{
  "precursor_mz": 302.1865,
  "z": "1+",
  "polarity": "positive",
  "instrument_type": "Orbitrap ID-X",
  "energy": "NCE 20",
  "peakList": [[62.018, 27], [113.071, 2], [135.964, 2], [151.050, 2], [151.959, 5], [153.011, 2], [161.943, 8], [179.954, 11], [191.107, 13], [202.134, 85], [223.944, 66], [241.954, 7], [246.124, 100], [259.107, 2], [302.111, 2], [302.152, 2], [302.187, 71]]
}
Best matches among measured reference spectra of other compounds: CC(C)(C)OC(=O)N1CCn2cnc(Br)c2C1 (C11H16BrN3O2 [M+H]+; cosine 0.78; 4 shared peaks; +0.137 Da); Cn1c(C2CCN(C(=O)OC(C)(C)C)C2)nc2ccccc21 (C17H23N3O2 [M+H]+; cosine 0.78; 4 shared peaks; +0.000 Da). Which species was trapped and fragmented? [M+H]+. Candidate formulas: C8H25FN7O2P (+0.3 ppm), C17H23N3O2 (+0.7 ppm), C10H23N9S (-1.6 ppm), C12H23F4N3O (+5.0 ppm); 10 CHNOPSFCl formulas within 5 ppm. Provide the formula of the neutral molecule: C17H23N3O2. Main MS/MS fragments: 246.124 C13H16N3O2+; 202.134 C12H16N3+. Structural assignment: CC(C)(C)OC(=O)N1CCCC(c2nc3ccccc3[nH]2)C1.
